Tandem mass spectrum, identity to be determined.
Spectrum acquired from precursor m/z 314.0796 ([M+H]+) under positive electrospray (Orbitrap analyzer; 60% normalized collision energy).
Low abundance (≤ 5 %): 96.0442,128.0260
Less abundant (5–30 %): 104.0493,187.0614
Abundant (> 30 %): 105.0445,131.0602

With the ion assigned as [M+H]+, the free molecule has mass 314.0796 - 1.0073 = 313.0723.
Of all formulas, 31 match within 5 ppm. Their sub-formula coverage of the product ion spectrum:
C13H8FN7O2 -0.1 ppm, 100%
C14H12N5O2P -1.7 ppm, 100%
C15H12ClN5O -2.3 ppm, 100%
C16H7N7O +3.6 ppm, 100%
Fragment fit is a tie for C15H12ClN5O and C16H7N7O. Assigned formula C15H12ClN5O (-2.3 ppm, RDBE 12).
Sub-formulas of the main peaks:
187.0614 C9H7N4O+, loss of C6H6ClN
104.0493 C7H6N+, loss of C8H7ClN4O
Possible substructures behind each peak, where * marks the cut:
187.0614 *C(=O)Cc1nc(-c2ccccn2)n[nH]1
Hence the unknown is O=C(Cc1nc(-c2ccccn2)n[nH]1)Nc1ccc(Cl)cc1, corresponding to C15H12ClN5O.
